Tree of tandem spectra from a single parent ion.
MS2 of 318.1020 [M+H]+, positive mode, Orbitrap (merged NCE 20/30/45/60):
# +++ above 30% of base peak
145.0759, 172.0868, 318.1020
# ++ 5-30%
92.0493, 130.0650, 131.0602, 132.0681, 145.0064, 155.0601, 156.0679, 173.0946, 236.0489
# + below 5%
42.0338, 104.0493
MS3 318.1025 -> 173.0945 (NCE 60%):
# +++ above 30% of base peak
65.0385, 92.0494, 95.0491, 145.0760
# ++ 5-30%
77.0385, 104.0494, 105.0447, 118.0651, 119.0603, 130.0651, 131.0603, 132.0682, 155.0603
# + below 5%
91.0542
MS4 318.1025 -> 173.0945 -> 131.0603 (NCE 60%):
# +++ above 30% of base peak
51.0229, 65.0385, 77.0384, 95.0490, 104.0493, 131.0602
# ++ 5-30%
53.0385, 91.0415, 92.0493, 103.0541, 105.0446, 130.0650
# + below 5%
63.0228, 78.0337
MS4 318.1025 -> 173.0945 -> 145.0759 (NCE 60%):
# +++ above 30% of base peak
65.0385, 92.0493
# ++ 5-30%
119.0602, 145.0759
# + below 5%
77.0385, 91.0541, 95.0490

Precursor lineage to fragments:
C14H16N5O2S+ -(C4H5N2O2S)-> C10H11N3+ -(C2H4N)-> C8H7N2+
C14H16N5O2S+ -(C4H5N2O2S)-> C10H11N3+ -(CH2N)-> C9H9N2+
Q: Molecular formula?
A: C14H15N5O2S
Q: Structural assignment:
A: Cc1cc(NS(=O)(=O)c2cnn(C)c2)n(-c2ccccc2)n1
